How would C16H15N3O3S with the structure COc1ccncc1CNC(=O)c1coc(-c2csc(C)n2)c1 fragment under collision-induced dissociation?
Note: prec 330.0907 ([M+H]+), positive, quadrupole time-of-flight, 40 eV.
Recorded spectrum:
x 92.050; ab 1.00
x 108.045; ab 0.20
x 110.060; ab 0.19
x 122.061; ab 0.84
x 126.001; ab 0.07
x 136.022; ab 0.19
x 164.017; ab 0.33
x 165.066; ab 0.11
x 171.056; ab 0.16
x 178.033; ab 0.20
x 192.012; ab 0.58
x 206.027; ab 0.29
x 223.054; ab 0.27
x 297.057; ab 0.10
x 312.080; ab 0.14
x 330.091; ab 0.40
